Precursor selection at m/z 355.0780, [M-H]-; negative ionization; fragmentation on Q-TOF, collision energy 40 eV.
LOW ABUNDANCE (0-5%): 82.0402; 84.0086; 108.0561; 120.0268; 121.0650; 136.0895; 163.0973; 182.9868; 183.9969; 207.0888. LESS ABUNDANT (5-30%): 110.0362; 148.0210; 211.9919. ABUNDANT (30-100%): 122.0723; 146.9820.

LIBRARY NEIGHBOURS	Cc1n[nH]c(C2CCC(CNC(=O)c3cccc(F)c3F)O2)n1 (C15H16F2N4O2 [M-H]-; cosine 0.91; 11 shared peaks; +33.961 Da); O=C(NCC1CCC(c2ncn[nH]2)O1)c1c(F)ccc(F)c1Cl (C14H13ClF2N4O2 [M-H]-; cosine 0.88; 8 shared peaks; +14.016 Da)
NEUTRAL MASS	356.0852
FORMULA	C15H15ClF2N4O2
PRECURSOR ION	C15H14ClF2N4O2-
GROUPS	amide; benzene ring; aryl fluoride; aryl chloride
SMILES	Cc1n[nH]c(C2CCC(CNC(=O)c3ccc(F)c(Cl)c3F)O2)n1
